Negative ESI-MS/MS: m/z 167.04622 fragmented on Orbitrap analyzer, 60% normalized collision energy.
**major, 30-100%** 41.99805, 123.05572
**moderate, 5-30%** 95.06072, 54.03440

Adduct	[M-H]-
Formula	C7H8N2O3
Groups	carboxylic acid
Smiles	Cc1nc(C(=O)O)c(=O)[nH]c1C
